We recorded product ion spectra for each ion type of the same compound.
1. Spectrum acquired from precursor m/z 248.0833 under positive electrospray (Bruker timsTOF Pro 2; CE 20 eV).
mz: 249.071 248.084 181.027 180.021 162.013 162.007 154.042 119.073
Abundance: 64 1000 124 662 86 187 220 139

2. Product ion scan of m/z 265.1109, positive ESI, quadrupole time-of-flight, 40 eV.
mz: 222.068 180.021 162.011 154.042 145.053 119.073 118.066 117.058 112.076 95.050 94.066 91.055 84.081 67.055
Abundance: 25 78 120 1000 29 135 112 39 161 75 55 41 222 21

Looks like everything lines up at 264.1026 from 248.0833 as [M+H-NH3]+; 264.1036 from 265.1109 as [M+H]+ neutral.
1. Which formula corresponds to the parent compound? C14H17ClN2O
2. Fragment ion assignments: from the [M+H-NH3]+ precursor, 180.021 C9H7ClNO+; 154.042 C8H9ClN+; 119.073 C8H9N+
3. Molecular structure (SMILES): C1CC(N)C(C(=O)N2CCc3c(Cl)cccc32)C1
